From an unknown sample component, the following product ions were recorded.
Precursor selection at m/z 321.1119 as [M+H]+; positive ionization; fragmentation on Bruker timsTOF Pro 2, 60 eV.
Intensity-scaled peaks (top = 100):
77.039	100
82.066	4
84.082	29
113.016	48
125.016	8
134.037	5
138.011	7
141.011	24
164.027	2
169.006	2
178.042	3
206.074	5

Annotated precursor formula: C15H18ClN4O2+. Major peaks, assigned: 113.016 C6H6Cl+, 84.082 C5H10N+, 77.039 C6H5+. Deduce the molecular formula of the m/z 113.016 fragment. C6H6Cl+. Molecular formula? C15H17ClN4O2. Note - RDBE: 9. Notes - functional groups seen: carboxylic acid, tertiary amine, benzene ring, piperidine, aryl chloride. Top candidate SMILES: O=C(O)C(c1cccc(Cl)c1)N1CCCC(n2cncn2)C1.
